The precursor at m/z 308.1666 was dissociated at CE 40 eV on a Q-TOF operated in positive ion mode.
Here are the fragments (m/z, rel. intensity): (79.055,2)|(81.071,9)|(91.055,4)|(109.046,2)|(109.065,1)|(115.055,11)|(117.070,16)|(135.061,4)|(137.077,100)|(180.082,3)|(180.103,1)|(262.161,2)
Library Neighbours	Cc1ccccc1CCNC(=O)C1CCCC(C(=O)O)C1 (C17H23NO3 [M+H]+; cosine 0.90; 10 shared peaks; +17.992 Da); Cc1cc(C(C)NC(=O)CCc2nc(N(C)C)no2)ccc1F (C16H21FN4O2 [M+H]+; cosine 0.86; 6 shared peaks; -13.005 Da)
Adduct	[M+H]+
Neutral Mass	307.1584
Formula	C17H22FNO3
Fragments	180.082 C10H11FNO+; 137.077 C9H10F+; 135.061 C9H8F+; 81.071 C6H9+
Smiles	Cc1cc(F)ccc1CCNC(=O)C1CCCC(C(=O)O)C1
